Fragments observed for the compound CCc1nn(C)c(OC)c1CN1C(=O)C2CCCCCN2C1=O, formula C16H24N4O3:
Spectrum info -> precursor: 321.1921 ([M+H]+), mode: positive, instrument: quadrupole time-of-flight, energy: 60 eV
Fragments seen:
80.0506(4) <C5H6N+>
82.0658(2) <C5H8N+>
84.0455(5) <C4H6NO+>
93.0456(6) <C5H5N2+>
95.0500(8) <C6H7O+>
95.0615(10) <C5H7N2+>
96.0453(3) <C5H6NO+>
98.0975(4) <C6H12N+>
109.0773(10) <C6H9N2+>
110.0611(6) <C6H8NO+>
110.0846(3) <C6H10N2+>
111.0560(2) <C5H7N2O+>
123.0563(100) <C6H7N2O+>
125.0714(4) <C6H9N2O+>
137.0721(57) <C7H9N2O+>
138.0796(84) <C7H10N2O+>
153.1031(66) <C8H13N2O+>
